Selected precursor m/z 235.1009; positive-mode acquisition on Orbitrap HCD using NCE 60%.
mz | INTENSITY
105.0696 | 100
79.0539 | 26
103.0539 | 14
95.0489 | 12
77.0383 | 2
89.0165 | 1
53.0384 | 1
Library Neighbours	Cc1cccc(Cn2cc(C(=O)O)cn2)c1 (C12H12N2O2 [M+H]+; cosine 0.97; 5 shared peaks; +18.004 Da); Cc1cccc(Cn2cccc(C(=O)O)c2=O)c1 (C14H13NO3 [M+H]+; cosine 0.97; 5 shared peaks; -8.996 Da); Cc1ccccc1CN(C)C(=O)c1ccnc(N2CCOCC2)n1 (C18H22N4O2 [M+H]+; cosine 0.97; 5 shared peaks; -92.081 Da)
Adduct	[M+H]+
Candidate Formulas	C9H16FN2O2P (+1.2 ppm), C11H14N4S (-1.3 ppm), C12H20Cl2 (-2.5 ppm), C10H18O4S (+4.5 ppm); 7 CHNOPSFCl formulas within 5 ppm
Formula	C11H14N4S
Fragments	105.0696 C8H9+, 103.0539 C8H7+, 79.0539 C6H7+
Diagnostic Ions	77.0383 = phenyl
Smiles	CSc1n[nH]c(NCc2cccc(C)c2)n1
